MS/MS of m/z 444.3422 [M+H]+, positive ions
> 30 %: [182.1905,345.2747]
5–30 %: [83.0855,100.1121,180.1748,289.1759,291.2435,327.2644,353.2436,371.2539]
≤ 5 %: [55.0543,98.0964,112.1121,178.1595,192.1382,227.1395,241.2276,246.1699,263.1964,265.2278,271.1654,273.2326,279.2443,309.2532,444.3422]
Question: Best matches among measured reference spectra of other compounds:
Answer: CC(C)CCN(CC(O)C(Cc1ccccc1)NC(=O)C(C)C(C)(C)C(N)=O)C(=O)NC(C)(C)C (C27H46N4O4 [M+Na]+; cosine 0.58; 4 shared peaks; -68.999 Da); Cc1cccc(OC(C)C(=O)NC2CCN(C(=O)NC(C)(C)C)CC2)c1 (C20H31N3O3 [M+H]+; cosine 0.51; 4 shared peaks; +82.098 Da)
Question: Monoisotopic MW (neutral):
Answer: 443.3359
Question: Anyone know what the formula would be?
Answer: C23H45N3O5
Question: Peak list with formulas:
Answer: 371.2539 C19H35N2O5+; 353.2436 C19H33N2O4+; 345.2747 C18H37N2O4+; 327.2644 C18H35N2O3+; 291.2435 C18H31N2O+; 182.1905 C12H24N+; 180.1748 C12H22N+; 100.1121 C6H14N+
Question: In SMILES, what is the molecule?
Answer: C1(O)C(O)CN(CCCCCCN(C(=O)NC(C)(C)C)C2CCCCC2)C(CO)C1O
Question: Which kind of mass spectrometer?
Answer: Orbitrap ID-X
Question: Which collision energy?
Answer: 30% (normalized)
